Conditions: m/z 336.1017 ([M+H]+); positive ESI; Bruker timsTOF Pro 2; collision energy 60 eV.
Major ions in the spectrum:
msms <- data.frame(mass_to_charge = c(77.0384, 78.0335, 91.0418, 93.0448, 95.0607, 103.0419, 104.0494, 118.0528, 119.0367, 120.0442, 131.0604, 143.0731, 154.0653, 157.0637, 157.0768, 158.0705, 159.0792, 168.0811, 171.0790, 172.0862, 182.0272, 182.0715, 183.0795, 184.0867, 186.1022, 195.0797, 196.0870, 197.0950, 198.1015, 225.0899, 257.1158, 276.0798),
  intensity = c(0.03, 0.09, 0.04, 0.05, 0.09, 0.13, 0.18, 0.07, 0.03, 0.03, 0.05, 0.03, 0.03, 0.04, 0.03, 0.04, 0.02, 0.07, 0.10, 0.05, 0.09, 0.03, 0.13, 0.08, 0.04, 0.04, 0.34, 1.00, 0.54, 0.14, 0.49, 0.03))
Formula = C15H17N3O4S
Smiles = COC(=O)C1CCc2nnc(-c3ccc(S(C)(=O)=O)cc3)n2C1
